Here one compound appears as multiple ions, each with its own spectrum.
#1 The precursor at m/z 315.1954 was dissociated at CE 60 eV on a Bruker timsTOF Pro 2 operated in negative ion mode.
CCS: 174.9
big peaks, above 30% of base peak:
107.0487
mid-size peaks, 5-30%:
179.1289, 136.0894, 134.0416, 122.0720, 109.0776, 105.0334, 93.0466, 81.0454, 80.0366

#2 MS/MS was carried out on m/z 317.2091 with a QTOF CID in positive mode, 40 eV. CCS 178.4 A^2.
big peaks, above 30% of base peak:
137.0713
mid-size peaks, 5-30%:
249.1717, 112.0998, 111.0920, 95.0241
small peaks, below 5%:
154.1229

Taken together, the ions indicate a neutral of 316.2027 from 315.1954 as [M-H]-, 316.2018 from 317.2091 as [M+H]+.
{"formula": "C16H24N6O", "fragments": "from the [M-H]- precursor, 122.0720 C6H8N3-, 109.0776 C6H9N2-, 93.0466 C5H5N2-, 81.0454 C4H5N2-, 80.0366 C4H4N2-", "smiles": "CCCn1cc(C(=O)N2CCN(CC)C(c3ncc[nH]3)C2)cn1"}
